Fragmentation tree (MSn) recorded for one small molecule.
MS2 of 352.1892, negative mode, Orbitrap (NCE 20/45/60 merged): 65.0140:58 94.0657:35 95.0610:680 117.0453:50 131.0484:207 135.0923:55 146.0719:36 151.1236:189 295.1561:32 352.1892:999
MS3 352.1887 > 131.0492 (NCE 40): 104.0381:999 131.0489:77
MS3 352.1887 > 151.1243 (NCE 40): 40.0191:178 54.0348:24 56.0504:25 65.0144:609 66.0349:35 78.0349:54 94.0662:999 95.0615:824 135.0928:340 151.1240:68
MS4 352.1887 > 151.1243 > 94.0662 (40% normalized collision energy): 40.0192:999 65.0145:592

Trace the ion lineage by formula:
C18H22N7O- -(C9H7N5O)-> C9H15N2- -(C3H7N)-> C6H8N-
- Ionized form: [M-H]-
- Based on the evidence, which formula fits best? C18H23N7O
- Translate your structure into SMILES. CCc1c(C(=O)Nc2cccc(-c3nnnn3C)c2)cnn1C(C)(C)C
- Title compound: 1-tert-butyl-5-ethyl-N-[3-(1-methyl-1H-1,2,3,4-tetrazol-5-yl)phenyl]-1H-pyrazole-4-carboxamide
